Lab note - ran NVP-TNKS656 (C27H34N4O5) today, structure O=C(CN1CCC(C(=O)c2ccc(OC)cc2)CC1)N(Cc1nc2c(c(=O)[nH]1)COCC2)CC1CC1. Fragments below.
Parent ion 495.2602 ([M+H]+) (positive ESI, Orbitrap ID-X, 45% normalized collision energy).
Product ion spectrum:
121.0649 11
189.0912 14
203.1069 2
232.1336 100
